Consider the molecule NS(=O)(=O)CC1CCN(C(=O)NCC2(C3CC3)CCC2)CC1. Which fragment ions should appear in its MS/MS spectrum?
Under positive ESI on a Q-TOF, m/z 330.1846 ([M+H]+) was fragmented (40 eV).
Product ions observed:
peak_list = [(77.0391, 9), (79.0547, 28), (81.0704, 93), (82.0659, 95), (95.0497, 42), (96.0812, 15), (98.0970, 30), (106.0656, 24), (109.1015, 17), (124.0765, 100), (162.0591, 26), (163.0549, 6), (179.0858, 21), (188.0383, 29), (205.0646, 91)]
